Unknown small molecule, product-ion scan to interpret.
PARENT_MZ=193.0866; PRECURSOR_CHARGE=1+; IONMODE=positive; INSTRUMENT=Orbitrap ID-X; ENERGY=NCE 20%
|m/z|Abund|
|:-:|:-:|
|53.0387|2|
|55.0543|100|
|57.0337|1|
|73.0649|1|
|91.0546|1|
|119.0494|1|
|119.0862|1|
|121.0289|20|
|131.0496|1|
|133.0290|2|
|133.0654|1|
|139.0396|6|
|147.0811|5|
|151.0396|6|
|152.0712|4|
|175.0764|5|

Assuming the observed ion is [M+H]+, M is 193.0866 - 1.0073 = 192.0793 Da.
Q: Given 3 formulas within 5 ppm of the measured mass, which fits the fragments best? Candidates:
C8H13FO4 -2.4 ppm, 66%
C11H12O3 +3.5 ppm, 97%
C9H14F2S +4.7 ppm, 73%
Only C11H12O3 explains m/z 121.0289, assigning it to C7H5O2+; C9H14F2S does not.
Best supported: C11H12O3, mass error +3.5 ppm, RDBE 6.
Assigned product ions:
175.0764 C11H11O2+, loss of water (H2O)
151.0396 C8H7O3+, loss of C3H6
147.0811 C10H11O+, loss of formic acid (or H2O + CO) (CH2O2)
139.0396 C7H7O3+, loss of C4H6
121.0289 C7H5O2+, loss of C4H8O
55.0543 C4H7+, loss of C7H6O3
Which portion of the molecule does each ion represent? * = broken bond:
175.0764 *C(=O)c1ccccc1OC1CCC1
151.0396 *C(*)Oc1ccccc1C(=O)O
147.0811 *c1ccccc1OC1CCC1
139.0396 *Oc1ccccc1C(=O)O
Structure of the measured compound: 2-cyclobutoxybenzoic acid, C11H12O3, O=C(O)c1ccccc1OC1CCC1.
